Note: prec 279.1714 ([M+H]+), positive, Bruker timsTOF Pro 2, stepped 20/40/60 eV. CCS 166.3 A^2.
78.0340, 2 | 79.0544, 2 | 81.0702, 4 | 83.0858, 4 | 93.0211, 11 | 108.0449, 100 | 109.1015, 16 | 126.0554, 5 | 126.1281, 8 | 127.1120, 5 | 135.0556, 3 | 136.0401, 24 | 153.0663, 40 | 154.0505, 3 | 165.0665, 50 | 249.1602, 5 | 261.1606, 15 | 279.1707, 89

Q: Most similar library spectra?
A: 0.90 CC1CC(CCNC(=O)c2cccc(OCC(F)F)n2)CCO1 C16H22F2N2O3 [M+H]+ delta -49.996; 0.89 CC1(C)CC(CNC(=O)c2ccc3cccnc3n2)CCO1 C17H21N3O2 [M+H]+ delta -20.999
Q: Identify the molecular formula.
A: C15H22N2O3
Q: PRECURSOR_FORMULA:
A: C15H23N2O3+
Q: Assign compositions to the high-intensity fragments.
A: 165.0665 C8H9N2O2+; 153.0663 C7H9N2O2+; 108.0449 C6H6NO+
Q: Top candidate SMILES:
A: c1(C(=O)NCC2CCOC2C(C)C)cc(OC)ccn1
